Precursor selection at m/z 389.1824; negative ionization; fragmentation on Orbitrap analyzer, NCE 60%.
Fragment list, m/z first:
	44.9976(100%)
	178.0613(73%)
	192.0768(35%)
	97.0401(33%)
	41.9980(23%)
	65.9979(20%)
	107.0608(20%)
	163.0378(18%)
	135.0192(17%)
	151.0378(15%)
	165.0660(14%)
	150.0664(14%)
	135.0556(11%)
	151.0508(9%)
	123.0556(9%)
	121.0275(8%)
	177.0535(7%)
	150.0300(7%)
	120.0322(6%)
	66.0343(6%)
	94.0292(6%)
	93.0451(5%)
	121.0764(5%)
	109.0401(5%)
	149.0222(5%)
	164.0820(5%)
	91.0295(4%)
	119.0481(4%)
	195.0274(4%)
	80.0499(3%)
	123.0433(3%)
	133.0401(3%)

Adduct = [M+HCOO]-
Formula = C18H24N4O3
Smiles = CCc1noc2nc(C)n(CC(=O)NCCC3=CCCCC3)c(=O)c12
